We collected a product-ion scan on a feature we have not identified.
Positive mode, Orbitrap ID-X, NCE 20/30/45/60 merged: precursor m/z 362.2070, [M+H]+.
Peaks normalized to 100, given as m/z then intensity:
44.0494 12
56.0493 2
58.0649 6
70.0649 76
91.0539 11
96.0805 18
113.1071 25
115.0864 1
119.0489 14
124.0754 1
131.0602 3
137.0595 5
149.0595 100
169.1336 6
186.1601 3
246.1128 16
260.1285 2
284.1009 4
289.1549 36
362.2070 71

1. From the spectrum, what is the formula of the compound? C19H27N3O4
2. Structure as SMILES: CC(C(=O)NC1CCN(CC(=O)N(C)C)CC1)c1ccc2c(c1)OCO2
